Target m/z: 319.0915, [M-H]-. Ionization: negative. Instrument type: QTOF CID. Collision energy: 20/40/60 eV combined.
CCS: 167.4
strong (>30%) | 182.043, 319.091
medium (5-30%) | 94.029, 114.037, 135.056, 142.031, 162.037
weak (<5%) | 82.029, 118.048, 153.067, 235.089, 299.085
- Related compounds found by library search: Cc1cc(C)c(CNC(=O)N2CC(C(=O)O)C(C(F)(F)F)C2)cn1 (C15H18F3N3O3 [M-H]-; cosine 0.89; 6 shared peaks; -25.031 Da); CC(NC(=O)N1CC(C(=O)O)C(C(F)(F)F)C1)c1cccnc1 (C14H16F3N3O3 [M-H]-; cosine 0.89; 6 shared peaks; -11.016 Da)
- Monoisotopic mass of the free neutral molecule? 320.0984
- Formula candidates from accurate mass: C9H21ClN2O8 (+0.4 ppm), C11H18ClFN6S (+0.5 ppm), C13H15F3N2O4 (+1.2 ppm), C11H14F6N2O2 (+8.8 ppm); 67 CHNOPSFCl formulas within 10 ppm
- Top-ranked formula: C13H15F3N2O4
- Present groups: carboxylic acid; amide; pyrrolidine; trifluoromethyl
- Structure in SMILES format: Cc1noc(C)c1CC(=O)N1CC(C(=O)O)C(C(F)(F)F)C1
